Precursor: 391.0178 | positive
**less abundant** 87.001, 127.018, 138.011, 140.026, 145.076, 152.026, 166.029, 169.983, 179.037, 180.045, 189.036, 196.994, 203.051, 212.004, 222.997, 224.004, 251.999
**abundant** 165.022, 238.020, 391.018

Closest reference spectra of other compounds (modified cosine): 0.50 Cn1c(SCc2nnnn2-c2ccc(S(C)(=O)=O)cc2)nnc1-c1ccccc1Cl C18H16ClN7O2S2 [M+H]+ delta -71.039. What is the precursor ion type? [M+H]+. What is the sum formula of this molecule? C17H12Cl2N4OS. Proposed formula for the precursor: C17H13Cl2N4OS+. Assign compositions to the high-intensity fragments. 238.020 C10H9ClN3S+, 224.004 C9H7ClN3S+, 203.051 C10H9N3S+, 179.037 C9H8ClN2+, 165.022 C8H6ClN2+, 152.026 C8H7ClN+, 145.076 C9H9N2+, 140.026 C7H7ClN+. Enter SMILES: c1cc(N2C=C3N(CC2=O)NC(=S)N3c2ccc(Cl)cc2)ccc1Cl. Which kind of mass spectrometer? Orbitrap ID-X. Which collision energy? NCE 20/45/60 merged.
